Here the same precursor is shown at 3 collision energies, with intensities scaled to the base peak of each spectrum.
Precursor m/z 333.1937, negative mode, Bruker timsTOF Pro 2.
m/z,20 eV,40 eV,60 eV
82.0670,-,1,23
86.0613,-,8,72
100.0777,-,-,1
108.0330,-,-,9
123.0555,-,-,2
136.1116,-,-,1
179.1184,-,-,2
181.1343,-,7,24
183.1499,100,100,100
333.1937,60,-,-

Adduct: [M-H]-
Fragments: 183.1499 C10H19N2O-; 181.1343 C10H17N2O-; 86.0613 C4H8NO-; 82.0670 C5H8N-
Formula: C17H26N4O3
Smiles: CC(C)C(=O)NCC1CCCN(C(=O)Nc2cccn(C)c2=O)C1
Name: N-(1-methyl-2-oxo-1,2-dihydropyridin-3-yl)-3-[(2-methylpropanamido)methyl]piperidine-1-carboxamide
